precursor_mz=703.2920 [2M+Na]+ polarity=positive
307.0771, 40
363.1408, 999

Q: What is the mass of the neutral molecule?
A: 340.1511
Q: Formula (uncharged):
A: C16H19F3N4O
Q: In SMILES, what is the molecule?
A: C(F)(F)(F)CN(C(=O)c1cc(C)n(C(C)(C)C)n1)c1ccccn1
Q: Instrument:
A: Bruker timsTOF Pro 2
Q: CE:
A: 60 eV
Q: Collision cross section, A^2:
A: 256.6
